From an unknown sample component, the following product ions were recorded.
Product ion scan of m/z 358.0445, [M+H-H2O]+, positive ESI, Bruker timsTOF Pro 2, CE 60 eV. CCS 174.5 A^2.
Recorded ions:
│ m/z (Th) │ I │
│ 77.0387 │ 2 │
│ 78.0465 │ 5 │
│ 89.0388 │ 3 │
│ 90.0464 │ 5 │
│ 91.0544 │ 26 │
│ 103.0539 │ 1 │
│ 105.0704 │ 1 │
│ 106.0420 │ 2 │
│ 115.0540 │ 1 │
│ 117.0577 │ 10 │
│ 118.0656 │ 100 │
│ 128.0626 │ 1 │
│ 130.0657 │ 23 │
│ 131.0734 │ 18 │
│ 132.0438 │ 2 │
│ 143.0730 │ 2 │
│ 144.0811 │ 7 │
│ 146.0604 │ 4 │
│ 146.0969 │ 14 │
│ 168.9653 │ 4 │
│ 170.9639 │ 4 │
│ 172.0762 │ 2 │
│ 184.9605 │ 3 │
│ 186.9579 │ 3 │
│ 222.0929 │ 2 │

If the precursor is [M+H-H2O]+, then M = 358.0445 + 17.0033 = 375.0478 Da.
The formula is C18H18BrNO3 (+2.1 ppm, RDBE 10).
Top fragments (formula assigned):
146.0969 C10H12N+, loss of C8H5BrO2
131.0734 C9H9N+, loss of C9H8BrO2
130.0657 C9H8N+, loss of C9H9BrO2
118.0656 C8H8N+, loss of C10H9BrO2
91.0544 C7H7+, loss of C11H10BrNO2; benzyl/tropylium
The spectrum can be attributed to 2-[4-bromo-2-(hydroxymethyl)phenoxy]-1-(1,2,3,4-tetrahydroquinolin-1-yl)ethan-1-one, C18H18BrNO3, O=C(COc1ccc(Br)cc1CO)N1CCCc2ccccc21.
